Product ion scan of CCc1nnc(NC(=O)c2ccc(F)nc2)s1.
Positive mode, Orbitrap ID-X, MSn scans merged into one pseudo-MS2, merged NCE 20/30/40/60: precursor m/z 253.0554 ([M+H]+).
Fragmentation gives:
major, >30%: [253.0553 124.0193 114.0348 76.0181]
moderate, 5-30%: [194.0725 124.0302 96.0243 56.0495]
minor, <5%: [233.0493 139.0303 131.0273 75.0103 69.0134 51.0229 50.0151]
